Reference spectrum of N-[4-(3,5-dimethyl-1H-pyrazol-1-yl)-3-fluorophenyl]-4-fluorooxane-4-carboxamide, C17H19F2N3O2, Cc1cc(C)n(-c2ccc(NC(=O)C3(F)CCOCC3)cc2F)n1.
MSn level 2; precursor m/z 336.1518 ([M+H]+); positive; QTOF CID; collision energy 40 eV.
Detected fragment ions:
mz                  Relative intensity  ion
-----------------------------------------------------------
316.1464            147                 C17H19FN3O2+
288.1498            778                 C16H19FN3O+
286.1357            999
271.1133            27
258.1407            72
248.1201            36
246.1051            53
232.0893            445
218.1092            58                  C12H13FN3+
207.0949            38
192.0586            32
149.0643            27
Ion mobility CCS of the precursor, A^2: 185.4
